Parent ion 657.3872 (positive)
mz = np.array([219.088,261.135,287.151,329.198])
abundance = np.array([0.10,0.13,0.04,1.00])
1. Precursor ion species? [2M+H]+
2. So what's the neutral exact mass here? 328.1899
3. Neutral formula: C18H24N4O2
4. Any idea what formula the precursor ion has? C36H49N8O4+
5. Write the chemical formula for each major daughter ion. 329.198 C18H25N4O2+; 287.151 C15H19N4O2+; 261.135 C13H17N4O2+; 219.088 C10H11N4O2+
6. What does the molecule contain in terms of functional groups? amide; pyridine; pyrazole
7. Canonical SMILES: Cc1c(NC(=O)c2cccc(OC(C)C)n2)cnn1C1CCCC1
8. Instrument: Bruker timsTOF Pro 2
9. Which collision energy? 40 eV
10. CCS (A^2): 271.8
